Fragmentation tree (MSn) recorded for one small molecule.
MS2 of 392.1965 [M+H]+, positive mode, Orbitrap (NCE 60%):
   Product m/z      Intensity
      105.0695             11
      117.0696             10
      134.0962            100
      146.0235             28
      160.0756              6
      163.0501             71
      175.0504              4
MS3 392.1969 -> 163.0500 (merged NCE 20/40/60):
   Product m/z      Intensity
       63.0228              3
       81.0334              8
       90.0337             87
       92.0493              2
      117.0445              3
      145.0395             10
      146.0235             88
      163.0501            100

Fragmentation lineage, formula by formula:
C23H26N3O3+ -(C15H19NO)-> C8H7N2O2+
- what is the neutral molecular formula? C23H25N3O3
- Predicted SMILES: O=C(CCCCCn1c(=O)[nH]c2ccccc2c1=O)N1CCc2ccccc2C1
